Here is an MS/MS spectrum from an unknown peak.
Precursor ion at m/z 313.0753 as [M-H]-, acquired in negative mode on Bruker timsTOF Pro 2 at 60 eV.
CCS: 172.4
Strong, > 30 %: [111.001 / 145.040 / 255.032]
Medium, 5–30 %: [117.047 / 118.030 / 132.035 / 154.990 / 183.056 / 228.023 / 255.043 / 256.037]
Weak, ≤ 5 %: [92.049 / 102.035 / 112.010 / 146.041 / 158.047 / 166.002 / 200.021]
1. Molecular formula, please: C17H15ClN2O2
2. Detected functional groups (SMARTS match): amide, benzene ring, aryl chloride
3. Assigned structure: O=C(Nc1ccccc1C(=O)NC1CC1)c1ccc(Cl)cc1
4. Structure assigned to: 4-chloro-N-[2-(cyclopropylcarbamoyl)phenyl]benzamide
